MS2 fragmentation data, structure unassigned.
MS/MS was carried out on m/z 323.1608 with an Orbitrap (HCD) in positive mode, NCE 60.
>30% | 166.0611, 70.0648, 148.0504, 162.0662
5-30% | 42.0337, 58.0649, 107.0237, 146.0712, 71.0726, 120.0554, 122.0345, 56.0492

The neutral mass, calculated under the [M+H]+ assumption, is 323.1608 - 1.0073 = 322.1535 Da.
Searched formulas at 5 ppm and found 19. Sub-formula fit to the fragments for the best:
C16H22N2O5 +2.0 ppm, 46%
C17H18N6O -2.1 ppm, 77%
C14H24F2N2O2S +2.7 ppm, 64%
C9H20ClFN10 -3.0 ppm, 69%
Fragment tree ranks C17H18N6O first (-2.1 ppm, RDBE 12).
Reading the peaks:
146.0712 C8H8N3+, loss of C9H11N3O
71.0726 C4H9N+, loss of C13H10N5O
70.0648 C4H8N+, loss of C13H11N5O
58.0649 C3H8N+, loss of C14H11N5O
42.0337 C2H4N+, loss of C15H15N5O
Best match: CN1CCN(c2ncncc2-c2nc(-c3ccccc3)no2)CC1 [C17H18N6O]
